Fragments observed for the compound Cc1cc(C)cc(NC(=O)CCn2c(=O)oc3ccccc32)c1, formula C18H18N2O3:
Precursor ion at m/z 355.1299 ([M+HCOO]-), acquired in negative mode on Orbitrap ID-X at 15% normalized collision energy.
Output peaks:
tall [over 30%] | 309.1246 [C18H17N2O3-]
medium [5 to 30%] | 134.0243 [C7H4NO2-], 44.9977
